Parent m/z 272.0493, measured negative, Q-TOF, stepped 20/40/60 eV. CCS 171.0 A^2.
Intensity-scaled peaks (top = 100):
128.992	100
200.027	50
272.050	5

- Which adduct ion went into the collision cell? [M-H]-
- Give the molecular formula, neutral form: C12H13ClFNO3
- Exercise: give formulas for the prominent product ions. 128.992 C6H3ClF-
- Proposed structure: CCN(CCC(=O)O)C(=O)c1cc(Cl)ccc1F
